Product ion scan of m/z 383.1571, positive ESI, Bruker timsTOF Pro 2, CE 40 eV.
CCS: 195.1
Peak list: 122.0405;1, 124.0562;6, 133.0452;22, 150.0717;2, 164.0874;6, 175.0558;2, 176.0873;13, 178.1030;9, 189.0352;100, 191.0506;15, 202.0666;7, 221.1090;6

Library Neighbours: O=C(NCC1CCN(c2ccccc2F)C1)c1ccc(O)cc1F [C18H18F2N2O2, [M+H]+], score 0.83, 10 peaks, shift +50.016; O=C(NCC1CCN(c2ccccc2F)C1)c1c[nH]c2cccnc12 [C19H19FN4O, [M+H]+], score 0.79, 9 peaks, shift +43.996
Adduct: [M+H]+
Candidate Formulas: C23H24FO2P (+0.1 ppm), C22H20F2N2O2 (+1.4 ppm), C16H28ClF5S (-5.8 ppm), C13H24ClFN6O4 (-8.7 ppm); 111 CHNOPSFCl formulas within 10 ppm
Formula: C22H20F2N2O2
Rdbe: 13
Groups: amide, aniline nitrogen, benzene ring, pyrrolidine, furan, aryl fluoride
Smiles: O=C(NCC1CCN(c2ccc(F)cc2)C1)c1ccc(-c2ccccc2F)o1
Name: 5-(2-fluorophenyl)-N-{[1-(4-fluorophenyl)pyrrolidin-3-yl]methyl}furan-2-carboxamide
